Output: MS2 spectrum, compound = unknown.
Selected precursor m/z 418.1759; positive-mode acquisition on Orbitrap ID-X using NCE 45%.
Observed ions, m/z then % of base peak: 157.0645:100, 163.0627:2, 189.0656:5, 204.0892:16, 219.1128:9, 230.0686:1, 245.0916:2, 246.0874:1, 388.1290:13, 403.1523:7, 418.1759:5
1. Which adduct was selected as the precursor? [M+H]+
2. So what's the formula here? C24H23N3O4
3. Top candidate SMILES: c1(-c2ccc(CNC(=O)c3cc(-c4cc(OC)ccc4OC)nn3C)cc2)ccoc1
